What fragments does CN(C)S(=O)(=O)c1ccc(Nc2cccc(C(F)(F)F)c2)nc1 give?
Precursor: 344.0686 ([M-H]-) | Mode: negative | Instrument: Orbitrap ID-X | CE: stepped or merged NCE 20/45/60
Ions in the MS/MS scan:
(91.0296;3);(185.0326;2);(235.0480;42);(236.0562;73);(239.0434;3);(252.0513;19);(300.0184;3);(344.0682;100)
